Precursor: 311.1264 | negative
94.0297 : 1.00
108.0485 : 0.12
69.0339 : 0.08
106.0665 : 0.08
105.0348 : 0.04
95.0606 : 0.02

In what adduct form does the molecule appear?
[M-H]-
Q: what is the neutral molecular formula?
C15H16N6O2
Fragment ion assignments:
106.0665 C7H8N-, 105.0348 C7H5O-, 69.0339 C4H5O-
Putative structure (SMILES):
CC(c1ccco1)N(C)C(=O)Nc1cnn(-c2ncccn2)c1
Instrument:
Bruker timsTOF Pro 2
Energy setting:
60 eV
CCS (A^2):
181.9
